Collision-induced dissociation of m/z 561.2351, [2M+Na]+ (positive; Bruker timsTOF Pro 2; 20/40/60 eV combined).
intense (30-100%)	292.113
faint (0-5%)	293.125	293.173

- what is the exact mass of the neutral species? 269.1227
- What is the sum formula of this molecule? C14H17F2NO2
